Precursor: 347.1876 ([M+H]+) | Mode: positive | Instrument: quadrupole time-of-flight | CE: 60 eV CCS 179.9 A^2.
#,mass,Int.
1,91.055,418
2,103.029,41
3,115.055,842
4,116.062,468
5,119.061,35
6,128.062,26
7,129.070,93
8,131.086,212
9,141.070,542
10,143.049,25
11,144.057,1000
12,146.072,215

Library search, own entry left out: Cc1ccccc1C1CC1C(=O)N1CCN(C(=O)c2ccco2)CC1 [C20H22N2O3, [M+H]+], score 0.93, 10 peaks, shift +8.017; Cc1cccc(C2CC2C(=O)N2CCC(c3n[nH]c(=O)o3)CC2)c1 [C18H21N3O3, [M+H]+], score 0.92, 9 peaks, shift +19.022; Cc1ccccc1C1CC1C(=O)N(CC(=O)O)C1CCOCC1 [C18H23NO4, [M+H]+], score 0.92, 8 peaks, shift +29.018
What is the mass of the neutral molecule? 346.1794
Possible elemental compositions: C14H28F2O7 (0.0 ppm), C21H22N4O (+2.8 ppm), C18H26N4OS (-7.0 ppm); 43 CHNOPSFCl formulas within 10 ppm
Formula: C21H22N4O
Characteristic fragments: 91.055 = benzyl/tropylium
Compound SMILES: C1CN(C(=O)C2CC2c2ccccc2C)CCN1c1ccc(C#N)cn1
